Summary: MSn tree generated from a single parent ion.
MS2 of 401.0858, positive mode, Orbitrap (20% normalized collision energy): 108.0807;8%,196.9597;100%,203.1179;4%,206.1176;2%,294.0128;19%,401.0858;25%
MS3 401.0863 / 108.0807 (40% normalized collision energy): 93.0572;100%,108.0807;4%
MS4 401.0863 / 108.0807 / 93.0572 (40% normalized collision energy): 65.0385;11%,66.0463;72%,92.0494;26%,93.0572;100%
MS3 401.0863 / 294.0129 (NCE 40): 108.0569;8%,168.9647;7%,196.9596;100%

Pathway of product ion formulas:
C20H22BrN2O2+, minus C13H12BrNO2 gives C7H10N+, minus CH3 gives C6H7N+
C20H22BrN2O2+, minus C7H9N gives C13H13BrNO2+
ADDUCT: [M+H]+
FORMULA: C20H21BrN2O2
SMILES: Cc1ccc(Br)c(C(=O)N2CCC(C(=O)N(C)c3ccccc3)C2)c1
